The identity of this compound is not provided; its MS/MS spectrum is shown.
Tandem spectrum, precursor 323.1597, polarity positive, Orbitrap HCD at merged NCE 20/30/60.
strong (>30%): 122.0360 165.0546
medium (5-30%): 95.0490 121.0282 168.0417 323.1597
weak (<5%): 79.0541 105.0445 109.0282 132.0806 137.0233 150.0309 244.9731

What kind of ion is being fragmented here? [M+H]+
Elemental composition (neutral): C16H22N2O5
What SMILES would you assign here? COc1cccc(C(=O)N2CCN(C(C)C(=O)O)CC2)c1OC
